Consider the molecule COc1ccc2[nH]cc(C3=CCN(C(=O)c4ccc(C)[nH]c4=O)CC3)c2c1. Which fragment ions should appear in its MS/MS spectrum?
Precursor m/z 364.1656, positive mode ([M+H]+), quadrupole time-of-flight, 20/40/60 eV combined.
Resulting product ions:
strong (>30%): 212.108 [C14H14NO+]
medium (5-30%): 197.085 [C13H11NO+] 169.089 [C12H11N+] 196.075 [C13H10NO+] 180.080 [C13H10N+]
weak (<5%): 168.081 [C12H10N+] 169.085 136.038 [C7H6NO2+]
